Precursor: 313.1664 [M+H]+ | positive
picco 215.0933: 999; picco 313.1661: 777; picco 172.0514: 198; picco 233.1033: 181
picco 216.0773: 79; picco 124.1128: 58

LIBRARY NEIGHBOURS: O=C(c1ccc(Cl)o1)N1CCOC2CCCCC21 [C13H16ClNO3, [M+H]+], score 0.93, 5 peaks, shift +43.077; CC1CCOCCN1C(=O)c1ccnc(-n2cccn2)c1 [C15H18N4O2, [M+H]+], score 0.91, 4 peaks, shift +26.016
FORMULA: C17H20N4O2
SMILES: O=C(c1cnn(-c2ccccc2)n1)N1CCOC2CCCCC21
NAME: 4-(2-phenyl-2H-1,2,3-triazole-4-carbonyl)-octahydro-2H-1,4-benzoxazine
INSTRUMENT: Bruker timsTOF Pro 2
COLLISION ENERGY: 20 eV
CCS: 174.5
